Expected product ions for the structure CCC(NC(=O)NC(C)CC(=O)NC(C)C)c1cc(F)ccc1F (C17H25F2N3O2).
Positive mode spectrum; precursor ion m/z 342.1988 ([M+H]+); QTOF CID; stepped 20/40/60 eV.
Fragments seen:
strong (>30%): 102.0917 [C5H12NO+] 127.0357 [C7H5F2+] 145.1341 [C7H17N2O+] 171.1132 [C8H15N2O2+]
medium (5-30%): 86.0603 [C4H8NO+] 128.1072 [C7H14NO+] 155.0673 [C9H9F2+] 172.0938 [C9H12F2N+]
CCS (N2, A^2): 183.8
